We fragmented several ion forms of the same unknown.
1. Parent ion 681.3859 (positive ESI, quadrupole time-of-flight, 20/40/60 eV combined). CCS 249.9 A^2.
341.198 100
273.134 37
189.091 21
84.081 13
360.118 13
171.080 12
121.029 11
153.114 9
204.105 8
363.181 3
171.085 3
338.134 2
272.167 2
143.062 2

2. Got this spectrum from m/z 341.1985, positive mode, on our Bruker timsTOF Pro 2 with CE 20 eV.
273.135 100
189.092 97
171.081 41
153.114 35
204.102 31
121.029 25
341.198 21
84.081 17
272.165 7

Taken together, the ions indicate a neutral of 340.1893 from 681.3859 as [2M+H]+, 340.1912 from 341.1985 as [M+H]+.
{"formula": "C19H24N4O2", "fragments": "from the [2M+H]+ precursor, 341.198 C19H25N4O2+, 273.134 C14H17N4O2+, 189.091 C12H13O2+, 171.080 C12H11O+, 84.081 C5H10N+", "smiles": "c1(OC2CCCC2)ccccc1C(=O)N1CCCC(n2cncn2)C1"}
